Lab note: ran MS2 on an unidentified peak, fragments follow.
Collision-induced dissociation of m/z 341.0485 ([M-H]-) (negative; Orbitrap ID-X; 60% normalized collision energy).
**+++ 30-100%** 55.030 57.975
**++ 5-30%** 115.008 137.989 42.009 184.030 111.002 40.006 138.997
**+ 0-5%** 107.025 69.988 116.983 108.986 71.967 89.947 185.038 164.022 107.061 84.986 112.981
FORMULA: C11H14N6O3S2
NAME: Ethyl 4-methyl-2-[[2-(1-methyltetrazol-5-yl)sulfanylacetyl]amino]-1,3-thiazole-5-carboxylate
SMILES: n1(C)nnnc1SCC(=O)Nc1nc(C)c(C(=O)OCC)s1
